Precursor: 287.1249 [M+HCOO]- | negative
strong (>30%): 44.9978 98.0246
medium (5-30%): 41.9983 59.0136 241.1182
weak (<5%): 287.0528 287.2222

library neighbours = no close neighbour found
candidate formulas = C11H18N2O4 (+0.2 ppm), C9H20F2N2OS (+1.1 ppm), C6H19ClN6O2 (+3.7 ppm), C8H19FN2O5 (-4.6 ppm)
formula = C11H18N2O4
fragments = 241.1182 C11H17N2O4-, 98.0246 C4H4NO2-, 44.9978 CHO2-
smiles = CC(=O)N(O)CCCCCN1C(=O)CCC1=O
name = UNII-73HDP58ZFK
instrument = Orbitrap ID-X, MSn scans merged into one pseudo-MS2
collision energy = merged NCE 15/20/40/60
